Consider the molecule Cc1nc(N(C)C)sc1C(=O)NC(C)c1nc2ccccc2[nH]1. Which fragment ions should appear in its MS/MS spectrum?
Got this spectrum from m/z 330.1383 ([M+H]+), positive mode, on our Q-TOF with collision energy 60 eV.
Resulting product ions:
69.975	0.060
70.995	0.067
71.989	0.021
84.998	0.302
92.050	0.139
97.077	0.176
98.006	0.063 <C4H4NS+>
100.022	1.000 <C4H6NS+>
126.026	0.062 <C5H6N2S+>
141.048	0.475 <C6H9N2S+>
145.077	0.327 <C9H9N2+>
169.044	0.446 <C7H9N2OS+>
171.042	0.033 <C9H5N3O+>
